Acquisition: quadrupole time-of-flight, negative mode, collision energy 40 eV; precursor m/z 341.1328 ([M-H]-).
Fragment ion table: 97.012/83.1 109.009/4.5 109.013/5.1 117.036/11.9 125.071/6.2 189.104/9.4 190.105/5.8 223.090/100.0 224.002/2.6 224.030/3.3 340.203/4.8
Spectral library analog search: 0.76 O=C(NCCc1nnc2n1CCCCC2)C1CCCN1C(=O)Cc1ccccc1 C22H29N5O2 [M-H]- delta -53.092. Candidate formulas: C19H22N2O2S (-0.4 ppm), C10H23ClN6O5 (-5.2 ppm), C13H24F2N2O4S (-7.0 ppm); 65 CHNOPSFCl formulas within 10 ppm. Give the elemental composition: C19H22N2O2S. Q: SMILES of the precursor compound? Cc1ccc(CNC(=O)C2CCCN2C(=O)Cc2ccccc2)s1.
